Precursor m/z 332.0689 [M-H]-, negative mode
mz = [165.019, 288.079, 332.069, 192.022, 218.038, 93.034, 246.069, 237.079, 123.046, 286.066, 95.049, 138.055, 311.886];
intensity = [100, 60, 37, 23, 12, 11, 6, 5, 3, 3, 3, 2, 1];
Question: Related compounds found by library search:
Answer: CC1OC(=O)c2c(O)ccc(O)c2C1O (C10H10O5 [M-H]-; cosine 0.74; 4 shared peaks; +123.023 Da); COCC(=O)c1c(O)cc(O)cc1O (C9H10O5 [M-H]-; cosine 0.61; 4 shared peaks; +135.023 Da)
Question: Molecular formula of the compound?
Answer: C17H16ClNO4
Question: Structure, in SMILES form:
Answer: Cc1coc(CC(=O)O)c1C(=O)N1CCc2cc(Cl)ccc2C1
Question: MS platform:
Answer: Bruker timsTOF Pro 2
Question: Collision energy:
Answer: stepped 20/40/60 eV
Question: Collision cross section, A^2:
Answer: 174.6
